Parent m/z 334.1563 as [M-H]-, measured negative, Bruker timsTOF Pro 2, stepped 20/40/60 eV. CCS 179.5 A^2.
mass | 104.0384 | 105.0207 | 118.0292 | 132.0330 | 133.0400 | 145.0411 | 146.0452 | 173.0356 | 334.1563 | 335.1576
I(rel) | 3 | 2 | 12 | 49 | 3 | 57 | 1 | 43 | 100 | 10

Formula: C20H21N3O2
Groups: amide; nitrile; benzene ring; pyridine
Smiles: CN(C(=O)Cn1ccc(C)c(C#N)c1=O)C1CCCc2ccccc21
